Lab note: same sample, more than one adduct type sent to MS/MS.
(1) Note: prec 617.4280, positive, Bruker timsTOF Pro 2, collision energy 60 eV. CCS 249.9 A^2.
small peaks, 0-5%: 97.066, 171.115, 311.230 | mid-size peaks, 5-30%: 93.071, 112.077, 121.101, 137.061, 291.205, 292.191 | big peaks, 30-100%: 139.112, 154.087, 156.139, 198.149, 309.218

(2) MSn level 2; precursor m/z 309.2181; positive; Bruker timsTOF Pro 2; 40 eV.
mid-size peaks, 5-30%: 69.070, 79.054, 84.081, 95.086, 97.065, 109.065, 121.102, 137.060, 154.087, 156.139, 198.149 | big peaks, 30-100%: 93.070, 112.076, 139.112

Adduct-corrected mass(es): 308.2104 from 617.4280 as [2M+H]+; 308.2108 from 309.2181 as [M+H]+.
{"formula": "C17H28N2O3", "fragments": "from the [2M+H]+ precursor, 309.218 C17H29N2O3+; 198.149 C11H20NO2+; 156.139 C9H18NO+; 154.087 C8H12NO2+; 139.112 C9H15O+", "smiles": "CC1(C)C(NC(=O)CC2CCCCC(=O)N2)C2CCCOC21", "name": "N-{8,8-dimethyl-2-oxabicyclo[4.2.0]octan-7-yl}-2-(7-oxoazepan-2-yl)acetamide"}
